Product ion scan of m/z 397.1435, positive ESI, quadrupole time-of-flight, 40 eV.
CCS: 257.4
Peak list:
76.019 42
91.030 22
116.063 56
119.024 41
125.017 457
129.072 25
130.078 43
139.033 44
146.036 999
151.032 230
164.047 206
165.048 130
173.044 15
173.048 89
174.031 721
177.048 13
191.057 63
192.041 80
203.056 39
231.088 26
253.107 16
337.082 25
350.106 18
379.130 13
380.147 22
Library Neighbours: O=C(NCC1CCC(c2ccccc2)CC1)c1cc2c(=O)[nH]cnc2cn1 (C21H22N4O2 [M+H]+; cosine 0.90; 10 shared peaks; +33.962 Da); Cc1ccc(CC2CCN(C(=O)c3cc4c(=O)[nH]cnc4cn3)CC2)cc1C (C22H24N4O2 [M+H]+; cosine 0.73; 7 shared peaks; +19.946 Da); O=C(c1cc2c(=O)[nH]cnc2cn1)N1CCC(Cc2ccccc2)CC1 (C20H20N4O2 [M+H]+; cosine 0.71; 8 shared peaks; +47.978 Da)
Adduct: [M+H]+
Formula: C21H21ClN4O2
Precursor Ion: C21H22ClN4O2+
Diagnostic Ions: 125.017 = chlorobenzyl
Smiles: O=C(c1cc2c(=O)[nH]cnc2cn1)N1CCCCCC1Cc1ccccc1Cl
Name: 6-{2-[(2-chlorophenyl)methyl]azepane-1-carbonyl}-3H,4H-pyrido[3,4-d]pyrimidin-4-one
